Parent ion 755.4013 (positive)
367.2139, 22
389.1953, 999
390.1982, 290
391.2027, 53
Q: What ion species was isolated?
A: [2M+Na]+
Q: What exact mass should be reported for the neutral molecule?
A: 366.2056
Q: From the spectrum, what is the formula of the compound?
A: C21H26N4O2
Q: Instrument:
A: Bruker timsTOF Pro 2
Q: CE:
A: 40 eV
Q: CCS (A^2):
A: 271.5
